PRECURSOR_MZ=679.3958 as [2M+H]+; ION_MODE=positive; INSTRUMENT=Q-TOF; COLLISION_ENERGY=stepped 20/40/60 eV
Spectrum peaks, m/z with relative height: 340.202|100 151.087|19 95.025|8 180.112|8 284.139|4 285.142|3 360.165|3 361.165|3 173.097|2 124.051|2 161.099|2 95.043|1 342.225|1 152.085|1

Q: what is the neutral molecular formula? C20H25N3O2. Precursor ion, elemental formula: C40H51N6O4+. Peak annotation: 340.202 C20H26N3O2+, 284.139 C16H18N3O2+, 180.112 C9H14N3O+, 151.087 C8H11N2O+, 95.025 C4H3N2O+. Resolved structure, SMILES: COc1ccc(C2=CCN(C(=O)c3cnn(C(C)(C)C)c3)CC2)cc1.
